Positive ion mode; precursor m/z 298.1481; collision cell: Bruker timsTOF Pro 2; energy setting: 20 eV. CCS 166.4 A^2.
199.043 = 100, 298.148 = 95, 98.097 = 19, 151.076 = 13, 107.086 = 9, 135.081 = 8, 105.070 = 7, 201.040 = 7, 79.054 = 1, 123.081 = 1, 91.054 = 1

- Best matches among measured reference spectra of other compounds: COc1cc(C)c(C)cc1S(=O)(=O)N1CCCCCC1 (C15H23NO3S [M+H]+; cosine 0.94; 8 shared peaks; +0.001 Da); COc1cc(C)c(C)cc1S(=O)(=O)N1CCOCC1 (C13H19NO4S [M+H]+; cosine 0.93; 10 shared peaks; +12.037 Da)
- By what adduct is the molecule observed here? [M+H]+
- What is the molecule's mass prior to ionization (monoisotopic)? 297.1399
- Which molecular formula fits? C15H23NO3S
- Product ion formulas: 199.043 C9H11O3S+, 135.081 C9H11O+, 107.086 C8H11+, 105.070 C8H9+, 98.097 C6H12N+
- Compound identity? 1-(2-methoxy-4,5-dimethylbenzenesulfonyl)-4-methylpiperidine
- Suggested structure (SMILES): COc1cc(C)c(C)cc1S(=O)(=O)N1CCC(C)CC1
